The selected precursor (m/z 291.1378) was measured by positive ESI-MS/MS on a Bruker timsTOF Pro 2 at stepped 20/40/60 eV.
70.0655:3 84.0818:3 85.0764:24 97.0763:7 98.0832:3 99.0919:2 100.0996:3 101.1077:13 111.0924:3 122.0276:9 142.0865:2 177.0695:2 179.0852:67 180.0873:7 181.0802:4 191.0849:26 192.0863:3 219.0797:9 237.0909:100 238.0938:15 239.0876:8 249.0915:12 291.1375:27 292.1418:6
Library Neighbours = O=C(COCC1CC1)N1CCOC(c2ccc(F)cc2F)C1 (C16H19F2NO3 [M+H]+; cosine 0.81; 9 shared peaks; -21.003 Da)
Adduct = [M+H]+
Formula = C12H22N2O4S
Smiles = CC1CN(C(=O)COCC2CC2)CCN1S(C)(=O)=O
